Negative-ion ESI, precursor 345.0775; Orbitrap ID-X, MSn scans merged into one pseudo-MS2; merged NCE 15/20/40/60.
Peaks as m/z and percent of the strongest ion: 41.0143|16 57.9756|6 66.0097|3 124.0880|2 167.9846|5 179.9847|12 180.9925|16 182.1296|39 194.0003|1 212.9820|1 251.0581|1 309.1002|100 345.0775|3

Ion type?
[M+Cl]-
Molecular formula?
C11H17F3N4OS
Give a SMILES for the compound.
CC1(C)CN(CCNc2nc(C(F)(F)F)ns2)CCO1
